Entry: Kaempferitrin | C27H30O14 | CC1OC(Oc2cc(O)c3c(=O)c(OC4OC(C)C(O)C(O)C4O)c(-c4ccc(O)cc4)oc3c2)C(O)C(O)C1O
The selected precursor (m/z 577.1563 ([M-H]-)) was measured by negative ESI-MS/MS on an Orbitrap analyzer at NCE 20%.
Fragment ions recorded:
577.1541 (100, C27H29O14-), 431.0962 (77, C21H19O10-), 430.0886 (8, C21H18O10-), 285.0381 (9, C15H9O6-)
